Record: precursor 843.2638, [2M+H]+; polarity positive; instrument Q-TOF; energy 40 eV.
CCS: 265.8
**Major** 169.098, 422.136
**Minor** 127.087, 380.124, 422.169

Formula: C17H22F3N3O4S
Precursor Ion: C34H45F6N6O8S2+
Smiles: O=C(C)NC1CCN(C(=O)NCc2cc(C(F)(F)F)cc(S(C)(=O)=O)c2)CC1
